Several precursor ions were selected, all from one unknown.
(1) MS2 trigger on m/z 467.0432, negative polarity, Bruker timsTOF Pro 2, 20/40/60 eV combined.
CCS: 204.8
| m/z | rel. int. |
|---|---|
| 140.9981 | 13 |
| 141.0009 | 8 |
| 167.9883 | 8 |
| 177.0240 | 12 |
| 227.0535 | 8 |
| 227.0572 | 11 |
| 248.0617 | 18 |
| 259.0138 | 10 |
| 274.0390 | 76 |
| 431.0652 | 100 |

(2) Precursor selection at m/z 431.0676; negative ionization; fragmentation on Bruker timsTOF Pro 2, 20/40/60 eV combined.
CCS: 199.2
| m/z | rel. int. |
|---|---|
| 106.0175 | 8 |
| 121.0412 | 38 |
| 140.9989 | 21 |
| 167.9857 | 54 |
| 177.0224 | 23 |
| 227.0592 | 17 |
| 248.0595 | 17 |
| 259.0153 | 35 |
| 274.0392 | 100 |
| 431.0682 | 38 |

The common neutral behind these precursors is 432.0738 from 467.0432 as [M+Cl]-, 432.0749 from 431.0676 as [M-H]-.
Based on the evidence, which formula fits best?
C20H18Cl2N4O3
What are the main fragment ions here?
from the [M-H]- precursor, 274.0392 C13H9ClN3O2-; 227.0592 C10H12ClN2O2-; 177.0224 C9H6ClN2-; 167.9857 C7H3ClNO2-; 121.0412 C6H5N2O-
SMILES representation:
COc1ccc(Cl)cc1NC(=O)CN(C)C(=O)c1cnn(-c2cccc(Cl)c2)c1
Which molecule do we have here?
N-(5-chloro-2-methoxyphenyl)-2-{1-[1-(3-chlorophenyl)-1H-pyrazol-4-yl]-N-methylformamido}acetamide
